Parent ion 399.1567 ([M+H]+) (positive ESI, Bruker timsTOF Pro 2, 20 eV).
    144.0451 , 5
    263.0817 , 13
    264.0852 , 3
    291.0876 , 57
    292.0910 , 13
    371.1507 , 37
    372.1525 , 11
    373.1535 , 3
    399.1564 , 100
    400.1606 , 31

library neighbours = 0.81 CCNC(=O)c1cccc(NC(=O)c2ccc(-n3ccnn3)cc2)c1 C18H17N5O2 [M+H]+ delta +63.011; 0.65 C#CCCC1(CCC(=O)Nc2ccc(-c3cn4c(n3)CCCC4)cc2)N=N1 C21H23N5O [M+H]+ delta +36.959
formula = C22H18N6O2
smiles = N(C(=O)c1cccc(-n2ccnn2)c1)c1ccc(C(=O)NCc2ccncc2)cc1
name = N-(4-{[(pyridin-4-yl)methyl]carbamoyl}phenyl)-3-(1H-1,2,3-triazol-1-yl)benzamide
